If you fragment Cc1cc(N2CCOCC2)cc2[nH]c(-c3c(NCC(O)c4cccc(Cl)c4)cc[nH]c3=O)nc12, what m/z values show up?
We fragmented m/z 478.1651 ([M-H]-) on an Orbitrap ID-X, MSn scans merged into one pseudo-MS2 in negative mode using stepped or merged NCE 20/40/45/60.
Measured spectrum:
**Abundant [30-100%]** 478.1629 [C25H25ClN5O3-]	338.1607 [C18H20N5O2-]
**Less abundant [5-30%]** 324.1451 [C17H18N5O2-]	292.1196 [C16H14N5O-]	267.1116	309.1343 [C17H17N4O2-]	294.1348	278.1038 [C15H12N5O-]	253.0961	280.1194 [C15H14N5O-]	268.1447
**Low abundance [0-5%]** 263.0928 [C15H11N4O-]	295.1552	238.0854	336.1450 [C18H18N5O2-]	266.1039 [C14H12N5O-]
